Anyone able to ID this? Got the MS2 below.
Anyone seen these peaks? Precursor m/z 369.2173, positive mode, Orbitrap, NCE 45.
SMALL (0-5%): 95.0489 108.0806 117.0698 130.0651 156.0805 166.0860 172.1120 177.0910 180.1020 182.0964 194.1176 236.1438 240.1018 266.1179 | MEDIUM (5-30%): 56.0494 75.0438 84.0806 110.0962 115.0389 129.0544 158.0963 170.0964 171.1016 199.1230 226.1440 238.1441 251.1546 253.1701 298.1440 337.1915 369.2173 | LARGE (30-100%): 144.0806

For [M+H]+ the neutral molecule weighs 369.2173 - 1.0073 = 368.2100.
Note: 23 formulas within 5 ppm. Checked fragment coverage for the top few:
C22H28N2O3 +0.1 ppm, 100%
C20H30F2N2S +0.7 ppm, 83%
C15H28N8OS -1.8 ppm, 82%
C16H29N6O2P +2.9 ppm, 75%
C19H29FN2O4 -3.0 ppm, 79%
m/z 337.1915 cannot arise from C20H30F2N2S, but from C22H28N2O3 it is readily C21H25N2O2+.
Formula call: C22H28N2O3 | +0.1 ppm | RDBE 10
Interpretation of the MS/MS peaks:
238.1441 C13H20NO3+, loss of C9H9N
226.1440 C12H20NO3+, loss of C10H9N
170.0964 C12H12N+, loss of C10H17NO3
158.0963 C11H12N+, loss of C11H17NO3
144.0806 C10H10N+, loss of C12H19NO3
129.0544 C6H9O3+, loss of C16H20N2
110.0962 C7H12N+, loss of C15H17NO3
84.0806 C5H10N+, loss of C17H19NO3; tetrahydropyridinium (piperidine type)
56.0494 C3H6N+, loss of C19H23NO3
Substructure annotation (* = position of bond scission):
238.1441 *CN1CC(CC)C(C(=COC)C(=O)OC)CC1*
226.1440 *C1CC(C(=COC)C(=O)OC)C(CC)CN1*
144.0806 *CCc1c(*)[nH]c2ccccc12
129.0544 *C(*)C(=COC)C(=O)OC
Verdict: Hirsutine, formula C22H28N2O3, SMILES CCC1CN2CCc3c([nH]c4ccccc34)C2CC1C(=COC)C(=O)OC.
How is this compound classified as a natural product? Alkaloids / Tryptophan alkaloids / Corynanthe type
Organism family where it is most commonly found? Rubiaceae
